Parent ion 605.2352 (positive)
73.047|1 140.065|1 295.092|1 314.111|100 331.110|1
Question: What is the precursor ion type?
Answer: [2M+Na]+
Question: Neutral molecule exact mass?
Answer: 291.1219
Question: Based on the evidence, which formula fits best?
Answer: C14H17N3O4
Question: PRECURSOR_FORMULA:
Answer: C28H34N6NaO8+
Question: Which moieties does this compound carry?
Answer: amide, imide, urea, furan
Question: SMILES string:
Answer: O=C(CCC1NC(=O)NC1=O)NC1CCCc2occc21
Question: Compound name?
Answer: 3-(2,5-dioxoimidazolidin-4-yl)-N-(4,5,6,7-tetrahydro-1-benzofuran-4-yl)propanamide
Question: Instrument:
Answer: Bruker timsTOF Pro 2
Question: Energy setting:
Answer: stepped 20/40/60 eV
Question: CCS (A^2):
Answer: 235.9
